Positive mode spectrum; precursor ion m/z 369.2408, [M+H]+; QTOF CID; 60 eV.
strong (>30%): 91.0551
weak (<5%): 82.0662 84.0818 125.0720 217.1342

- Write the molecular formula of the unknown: C20H28N6O
- Write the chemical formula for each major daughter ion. 91.0551 C7H7+
- Please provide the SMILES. O=C(NCC1CCN(Cc2ccccc2)C1)N1CCCC(n2cncn2)C1
